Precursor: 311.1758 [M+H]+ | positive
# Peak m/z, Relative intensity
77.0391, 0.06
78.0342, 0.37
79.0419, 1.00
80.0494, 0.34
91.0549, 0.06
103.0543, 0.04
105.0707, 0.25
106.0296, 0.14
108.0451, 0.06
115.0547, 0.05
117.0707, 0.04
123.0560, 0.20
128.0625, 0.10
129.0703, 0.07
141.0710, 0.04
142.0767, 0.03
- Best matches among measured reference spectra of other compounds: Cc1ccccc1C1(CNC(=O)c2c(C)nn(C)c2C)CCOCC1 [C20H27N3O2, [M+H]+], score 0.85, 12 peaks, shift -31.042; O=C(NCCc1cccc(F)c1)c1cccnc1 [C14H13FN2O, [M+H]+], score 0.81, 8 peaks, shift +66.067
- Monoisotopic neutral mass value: 310.1681
- Which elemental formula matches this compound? C19H22N2O2
- Assign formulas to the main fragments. 129.0703 C10H9+; 128.0625 C10H8+; 123.0560 C6H7N2O+; 106.0296 C6H4NO+; 105.0707 C8H9+; 80.0494 C5H6N+; 79.0419 C5H5N+; 78.0342 C5H4N+
- Structure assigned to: N-{[4-(2-methylphenyl)oxan-4-yl]methyl}pyridine-3-carboxamide
- Best-matching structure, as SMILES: Cc1ccccc1C1(CNC(=O)c2cccnc2)CCOCC1
- MS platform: Bruker timsTOF Pro 2
- CE: 60 eV
- Collision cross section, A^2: 180.6
